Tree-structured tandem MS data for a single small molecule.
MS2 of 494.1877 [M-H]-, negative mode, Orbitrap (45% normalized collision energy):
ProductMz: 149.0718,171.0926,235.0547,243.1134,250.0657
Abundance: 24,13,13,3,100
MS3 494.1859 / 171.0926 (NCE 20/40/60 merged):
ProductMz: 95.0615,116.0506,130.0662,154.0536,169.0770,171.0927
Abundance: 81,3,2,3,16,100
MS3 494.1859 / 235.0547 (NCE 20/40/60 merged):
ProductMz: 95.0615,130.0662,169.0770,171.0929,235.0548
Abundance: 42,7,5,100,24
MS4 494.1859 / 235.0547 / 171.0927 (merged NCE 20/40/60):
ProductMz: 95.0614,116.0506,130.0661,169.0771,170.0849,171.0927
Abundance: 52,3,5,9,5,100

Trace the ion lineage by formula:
C25H28N5O4S-, minus C14H17N3O4S gives C11H11N2-
C25H28N5O4S-, minus C14H17N3O2 gives C11H11N2O2S-, minus O2S gives C11H11N2-
Q: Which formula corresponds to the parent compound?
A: C25H29N5O4S
Q: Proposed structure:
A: CC(=O)Nc1ccc(NC(=O)C2CCN(S(=O)(=O)c3c(C)nn(-c4ccccc4)c3C)CC2)cc1
Q: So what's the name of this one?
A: 1-[(3,5-DIMETHYL-1-PHENYL-1H-PYRAZOL-4-YL)SULFONYL]-N-(4-ACETAMIDOPHENYL)PIPERIDINE-4-CARBOXAMIDE
